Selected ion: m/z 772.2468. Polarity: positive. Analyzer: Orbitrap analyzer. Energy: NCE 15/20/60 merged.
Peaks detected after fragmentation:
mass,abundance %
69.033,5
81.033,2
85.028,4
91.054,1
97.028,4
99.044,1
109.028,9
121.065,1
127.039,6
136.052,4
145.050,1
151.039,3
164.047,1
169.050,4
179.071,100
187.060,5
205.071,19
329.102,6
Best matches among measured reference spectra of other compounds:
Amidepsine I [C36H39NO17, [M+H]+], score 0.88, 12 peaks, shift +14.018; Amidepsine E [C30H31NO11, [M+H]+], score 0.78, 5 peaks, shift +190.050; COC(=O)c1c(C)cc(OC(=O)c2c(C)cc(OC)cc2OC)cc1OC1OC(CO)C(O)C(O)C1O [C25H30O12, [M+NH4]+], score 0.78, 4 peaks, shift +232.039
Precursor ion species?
[M+H]+
Which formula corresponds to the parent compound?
C37H41NO17
What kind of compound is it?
Tannins / Hydrolyzable tannins
Common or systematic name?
Amidepsine H
Structure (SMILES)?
O(c1cc(OC(=O)c2c(C)cc(OC)cc2OC)cc(C)c1C(=O)Oc1cc(C)c(C(=O)NC(C)C(=O)O)c(O)c1)C1OC(CO)C(O)C(O)C1OC(C)=O
